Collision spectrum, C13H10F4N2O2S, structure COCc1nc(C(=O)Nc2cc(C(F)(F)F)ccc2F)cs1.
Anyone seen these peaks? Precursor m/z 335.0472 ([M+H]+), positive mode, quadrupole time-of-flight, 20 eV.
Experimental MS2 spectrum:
dominant [over 30%] at m/z 156.0121 [C6H6NO2S+].
intermediate [5 to 30%] at m/z 174.0223, 303.0217 [C12H7F4N2OS+].
minor [up to 5%] at m/z 335.0481 [C13H11F4N2O2S+].
